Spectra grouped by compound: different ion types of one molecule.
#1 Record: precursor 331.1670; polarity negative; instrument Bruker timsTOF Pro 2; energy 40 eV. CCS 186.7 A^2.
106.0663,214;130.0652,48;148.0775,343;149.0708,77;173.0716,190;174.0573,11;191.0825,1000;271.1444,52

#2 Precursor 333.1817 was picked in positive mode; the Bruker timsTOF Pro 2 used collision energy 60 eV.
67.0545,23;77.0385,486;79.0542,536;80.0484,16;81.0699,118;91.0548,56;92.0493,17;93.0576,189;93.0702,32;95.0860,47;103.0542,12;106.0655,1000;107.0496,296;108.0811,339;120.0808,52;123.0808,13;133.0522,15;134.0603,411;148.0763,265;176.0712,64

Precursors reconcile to 332.1743 from 331.1670 as [M-H]-; 332.1744 from 333.1817 as [M+H]+.
1. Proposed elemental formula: C18H24N2O4
2. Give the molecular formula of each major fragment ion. from the [M-H]- precursor, 191.0825 C10H11N2O2-; 173.0716 C10H9N2O-; 149.0708 C8H9N2O-; 148.0775 C9H10NO-; 106.0663 C7H8N-
3. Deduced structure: C(=O)(NC1(CC(=O)O)CCCCC1)c1cccc(NC(C)=O)c1C
4. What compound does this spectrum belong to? 2-[1-(3-acetamido-2-methylbenzamido)cyclohexyl]acetic acid
